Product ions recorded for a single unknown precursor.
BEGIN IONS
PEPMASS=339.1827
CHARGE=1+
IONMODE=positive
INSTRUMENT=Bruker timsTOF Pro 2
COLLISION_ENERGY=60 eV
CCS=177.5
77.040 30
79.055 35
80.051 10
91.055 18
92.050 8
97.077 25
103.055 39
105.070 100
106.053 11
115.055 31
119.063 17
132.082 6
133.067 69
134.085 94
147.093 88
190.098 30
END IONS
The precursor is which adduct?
[M+H]+
What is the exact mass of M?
338.1743
Elemental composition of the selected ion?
C19H23N4O2+
Q: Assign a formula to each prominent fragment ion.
147.093 C9H11N2+; 134.085 C8H10N2+; 133.067 C9H9O+; 115.055 C9H7+; 105.070 C8H9+; 103.055 C8H7+; 79.055 C6H7+; 77.040 C6H5+
Identify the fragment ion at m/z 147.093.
C9H11N2+
The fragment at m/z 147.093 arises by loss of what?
C10H12N2O2
Any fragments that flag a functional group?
91.055 = benzyl/tropylium; 77.040 = phenyl
What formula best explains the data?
C19H22N4O2
Unsaturation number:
11
Substructure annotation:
alcohol, urea, benzene ring, pyrimidine
Structure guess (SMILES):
O=C(NCCc1cnc(C2CC2)nc1)NC1c2ccccc2CC1O
